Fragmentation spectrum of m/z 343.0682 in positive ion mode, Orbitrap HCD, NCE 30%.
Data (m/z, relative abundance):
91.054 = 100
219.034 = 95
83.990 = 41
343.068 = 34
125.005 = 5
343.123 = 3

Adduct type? [M+H]+
Monoisotopic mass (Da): 342.0609
Looking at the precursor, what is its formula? C16H15N4OS2+
Can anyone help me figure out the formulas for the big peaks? 219.034 C9H7N4OS+; 91.054 C7H7+
Note: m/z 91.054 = C7H7+
What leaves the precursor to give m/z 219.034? C7H8S
Characteristic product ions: 91.054 = benzyl/tropylium
From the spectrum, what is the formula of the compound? C16H14N4OS2
double_bond_equivalents: 12
What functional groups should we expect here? thioether, benzene ring, furan
Any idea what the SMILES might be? Cc1occc1-c1nn2c(CSCc3ccccc3)nnc2s1
